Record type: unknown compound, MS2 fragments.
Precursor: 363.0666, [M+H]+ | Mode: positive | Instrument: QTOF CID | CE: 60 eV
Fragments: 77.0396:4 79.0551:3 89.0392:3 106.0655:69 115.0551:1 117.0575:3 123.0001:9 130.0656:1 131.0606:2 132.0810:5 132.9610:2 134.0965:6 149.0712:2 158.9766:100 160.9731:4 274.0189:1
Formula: C18H16Cl2N2O2
Groups: amide, benzene ring, aryl chloride
Smiles: NC(=O)c1cccc2c1CCCN2C(=O)Cc1ccc(Cl)cc1Cl
